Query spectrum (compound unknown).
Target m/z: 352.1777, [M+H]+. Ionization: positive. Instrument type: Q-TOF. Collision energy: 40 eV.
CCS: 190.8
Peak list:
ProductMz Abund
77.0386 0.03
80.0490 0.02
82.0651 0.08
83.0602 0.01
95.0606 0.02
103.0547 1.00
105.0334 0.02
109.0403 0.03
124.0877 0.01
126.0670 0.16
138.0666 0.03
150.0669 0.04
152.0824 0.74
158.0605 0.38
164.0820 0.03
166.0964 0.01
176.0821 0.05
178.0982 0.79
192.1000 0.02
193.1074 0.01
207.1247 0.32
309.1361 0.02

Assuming [M+H]+, what neutral mass results? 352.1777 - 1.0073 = 351.1704 Da.
38 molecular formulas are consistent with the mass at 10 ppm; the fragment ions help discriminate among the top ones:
C14H24F3N5S -0.1 ppm, 100%
C16H22FN5O3 -0.7 ppm, 100%
C17H26N3O3P -2.1 ppm, 100%
C19H21N5O2 +2.6 ppm, 100%
C17H20F3N5 +9.5 ppm, 100%
C19H21N5O2 and C17H20F3N5 explain the fragments about equally well. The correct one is C19H21N5O2 (+2.6 ppm, RDBE 12).
The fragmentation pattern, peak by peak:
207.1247 C10H15N4O+, loss of C9H7NO
178.0982 C9H12N3O+, loss of C10H10N2O
158.0605 C10H8NO+, loss of C9H14N4O
152.0824 C7H10N3O+, loss of C12H12N2O
126.0670 C5H8N3O+, loss of C14H14N2O
Verdict: 4-methoxy-2-{4-[(5-phenyl-1,3-oxazol-2-yl)methyl]piperazin-1-yl}pyrimidine, formula C19H21N5O2, SMILES COc1ccnc(N2CCN(Cc3ncc(-c4ccccc4)o3)CC2)n1.
